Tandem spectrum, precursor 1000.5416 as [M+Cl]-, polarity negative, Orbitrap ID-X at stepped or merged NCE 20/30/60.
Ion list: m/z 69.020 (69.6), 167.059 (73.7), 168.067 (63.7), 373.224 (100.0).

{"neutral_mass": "965.5725", "formula": "C52H79N5O12", "fragments": "69.020 CHN4-", "smiles": "C1CC(CC(C)C2CC(=O)C(C)C=C(C)C(O)C(OC)C(=O)C(C)CC(C)C=CC=CC=C(C)C(OC)CC3CCC(C)C(O)(O3)C(=O)C(=O)N3CCCCC3C(=O)O2)CC(OC)C1n1ncnn1", "name": "42-(2-Tetrazolyl)rapamycin"}
